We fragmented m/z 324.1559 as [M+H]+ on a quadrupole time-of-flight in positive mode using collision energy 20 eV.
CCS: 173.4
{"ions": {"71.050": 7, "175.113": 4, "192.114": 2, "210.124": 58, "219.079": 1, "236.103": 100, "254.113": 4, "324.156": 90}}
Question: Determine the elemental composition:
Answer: C15H21N3O5
Question: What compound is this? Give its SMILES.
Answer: Cn1nc(C2CCCN(C(=O)OC3CCOC3)C2)cc1C(=O)O
